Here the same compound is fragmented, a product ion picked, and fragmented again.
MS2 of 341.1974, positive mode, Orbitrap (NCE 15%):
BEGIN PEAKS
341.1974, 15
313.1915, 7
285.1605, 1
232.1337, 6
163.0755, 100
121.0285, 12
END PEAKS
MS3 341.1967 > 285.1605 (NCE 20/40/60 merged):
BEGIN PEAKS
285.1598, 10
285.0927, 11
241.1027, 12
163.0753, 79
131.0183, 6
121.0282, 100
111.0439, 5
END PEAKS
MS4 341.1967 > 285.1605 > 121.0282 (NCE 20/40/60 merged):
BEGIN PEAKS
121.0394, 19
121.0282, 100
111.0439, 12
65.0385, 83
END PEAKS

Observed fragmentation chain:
C19H25N4O2+ -(C2H4N2)-> C17H21N2O2+ -(C10H16N2)-> C7H5O2+
1. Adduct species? [M+H]+
2. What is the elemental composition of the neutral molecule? C19H24N4O2
3. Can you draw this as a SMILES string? n1nn(C2CCN(C(=O)c3ccc(OC(C)C)cc3)C2)cc1C1CC1
